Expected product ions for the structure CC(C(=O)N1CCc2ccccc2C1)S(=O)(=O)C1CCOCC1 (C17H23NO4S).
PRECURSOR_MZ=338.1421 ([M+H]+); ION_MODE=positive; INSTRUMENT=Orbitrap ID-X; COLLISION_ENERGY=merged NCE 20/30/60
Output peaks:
abundant (30-100%): 189.115 190.123
less abundant (5-30%): 57.070 67.054 85.065 86.060 105.070 116.062 117.070 118.065 132.081 145.101 160.076 174.091 236.074 338.142
